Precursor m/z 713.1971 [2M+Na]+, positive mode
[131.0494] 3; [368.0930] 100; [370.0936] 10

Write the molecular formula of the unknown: C18H19NO4S
2D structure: COCCc1ccc(S(=O)(=O)NCc2cc3ccccc3o2)cc1
Instrument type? Bruker timsTOF Pro 2
Which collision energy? stepped 20/40/60 eV
Collision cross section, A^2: 262.6
